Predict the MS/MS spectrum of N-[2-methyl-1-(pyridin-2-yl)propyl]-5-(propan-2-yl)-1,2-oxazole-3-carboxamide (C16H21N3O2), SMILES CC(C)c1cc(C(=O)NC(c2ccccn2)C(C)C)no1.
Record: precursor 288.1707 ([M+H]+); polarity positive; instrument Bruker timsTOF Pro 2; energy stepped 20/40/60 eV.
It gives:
{78.034, 3} {92.050, 11} {93.058, 23} {106.066, 6} {117.058, 2} {118.066, 34} {119.073, 13} {134.097, 100} {138.055, 3} {288.171, 34}
